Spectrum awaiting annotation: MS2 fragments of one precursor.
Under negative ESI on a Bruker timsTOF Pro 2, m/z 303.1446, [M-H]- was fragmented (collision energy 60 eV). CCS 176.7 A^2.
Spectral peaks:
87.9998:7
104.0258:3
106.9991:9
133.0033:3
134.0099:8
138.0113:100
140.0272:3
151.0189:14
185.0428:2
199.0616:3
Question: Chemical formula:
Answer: C13H19F3N4O
Question: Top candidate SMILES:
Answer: [nH]1cnc(C(=O)NCC2CCCN2CCC)c1C(F)(F)F
